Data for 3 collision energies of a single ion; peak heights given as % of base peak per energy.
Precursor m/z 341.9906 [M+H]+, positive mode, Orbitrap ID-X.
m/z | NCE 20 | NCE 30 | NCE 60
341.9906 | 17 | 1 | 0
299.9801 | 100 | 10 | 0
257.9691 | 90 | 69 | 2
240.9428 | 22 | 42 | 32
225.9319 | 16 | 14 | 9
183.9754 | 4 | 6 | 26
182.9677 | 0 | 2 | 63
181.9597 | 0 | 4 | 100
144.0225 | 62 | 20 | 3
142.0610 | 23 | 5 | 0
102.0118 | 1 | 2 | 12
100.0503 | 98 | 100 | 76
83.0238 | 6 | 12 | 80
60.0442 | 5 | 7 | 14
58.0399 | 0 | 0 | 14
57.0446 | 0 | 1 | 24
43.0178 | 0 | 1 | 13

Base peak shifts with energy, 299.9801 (C10H11BrN3OS+) first, then 181.9597 (C7H5BrN+) at the top of the ramp.
Fragments	299.9801 C10H11BrN3OS+; 257.9691 C8H9BrN3S+; 240.9428 C8H6BrN2S+; 225.9319 C8H5BrNS+; 183.9754 C7H7BrN+; 182.9677 C7H6BrN+; 181.9597 C7H5BrN+; 144.0225 C4H6N3OS+
Formula	C12H12BrN3O2S
Smiles	CC(=O)NC1=NN(C(C)=O)C(c2ccc(Br)cc2)S1
